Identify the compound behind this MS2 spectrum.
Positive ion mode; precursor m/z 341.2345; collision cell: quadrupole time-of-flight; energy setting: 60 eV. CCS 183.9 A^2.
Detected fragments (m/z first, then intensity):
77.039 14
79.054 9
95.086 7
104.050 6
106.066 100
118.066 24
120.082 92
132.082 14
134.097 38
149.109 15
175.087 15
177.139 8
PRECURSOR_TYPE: [M+H]+. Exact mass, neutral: 340.2263. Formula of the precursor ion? C20H29N4O+. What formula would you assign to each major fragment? 134.097 C9H12N+; 120.082 C8H10N+; 106.066 C7H8N+. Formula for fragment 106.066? C7H8N+. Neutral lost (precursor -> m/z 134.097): C11H17N3O. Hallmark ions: 77.039 = phenyl. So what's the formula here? C20H28N4O. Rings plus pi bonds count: 9. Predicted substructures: aniline nitrogen, nitrile, urea, benzene ring. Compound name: N-[(4-cyanocyclohexyl)methyl]-4-phenyl-1,4-diazepane-1-carboxamide. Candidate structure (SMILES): N#CC1CCC(CNC(=O)N2CCCN(c3ccccc3)CC2)CC1.
